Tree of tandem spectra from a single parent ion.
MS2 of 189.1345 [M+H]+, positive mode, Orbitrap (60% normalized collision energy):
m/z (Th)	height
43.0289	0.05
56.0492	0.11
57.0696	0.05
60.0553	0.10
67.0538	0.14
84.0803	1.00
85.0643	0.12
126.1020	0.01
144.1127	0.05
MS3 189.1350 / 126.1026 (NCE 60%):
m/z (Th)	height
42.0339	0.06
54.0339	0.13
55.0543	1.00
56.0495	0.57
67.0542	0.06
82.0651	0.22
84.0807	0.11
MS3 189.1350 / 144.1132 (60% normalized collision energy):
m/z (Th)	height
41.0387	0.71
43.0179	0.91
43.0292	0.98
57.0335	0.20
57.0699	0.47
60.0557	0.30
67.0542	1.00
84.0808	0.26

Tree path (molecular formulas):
C7H17N4O2+, minus CH5NO2 gives C6H12N3+
C7H17N4O2+, minus CH3NO gives C6H14N3O+
FORMULA	C7H16N4O2
CLASS	Organic acids and derivatives > Carboxylic acids and derivatives > Amino acids, peptides, and analogues
NAME	L-Homoarginine
SMILES	NC(N)=NCCCCC(N)C(=O)O
